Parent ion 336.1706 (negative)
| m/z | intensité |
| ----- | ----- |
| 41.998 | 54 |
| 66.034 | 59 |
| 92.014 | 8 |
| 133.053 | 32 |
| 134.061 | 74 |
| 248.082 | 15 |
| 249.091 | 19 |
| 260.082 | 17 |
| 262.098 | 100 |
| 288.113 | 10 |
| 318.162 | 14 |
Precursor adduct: [M-H]-. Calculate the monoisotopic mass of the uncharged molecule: 337.1790. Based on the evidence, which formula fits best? C20H23N3O2. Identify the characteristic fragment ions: 41.998 = cyanate. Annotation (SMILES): O=C(c1ccc(C2CC2)[nH]c1=O)N1CCCCCC1c1ccncc1. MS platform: Orbitrap ID-X. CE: NCE 60.
